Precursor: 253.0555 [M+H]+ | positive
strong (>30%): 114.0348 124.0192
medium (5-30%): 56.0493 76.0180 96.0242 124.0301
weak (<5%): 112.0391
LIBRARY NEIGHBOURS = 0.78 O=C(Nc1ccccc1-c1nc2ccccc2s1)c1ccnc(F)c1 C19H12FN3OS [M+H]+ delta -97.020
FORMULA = C10H9FN4OS
FRAGMENTS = 124.0192 C6H3FNO+; 96.0242 C5H3FN+; 76.0180 C5H2N+
RDBE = 8
SMILES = CCc1nnc(NC(=O)c2ccc(F)nc2)s1
INSTRUMENT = Orbitrap ID-X
COLLISION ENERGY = 60% (normalized)
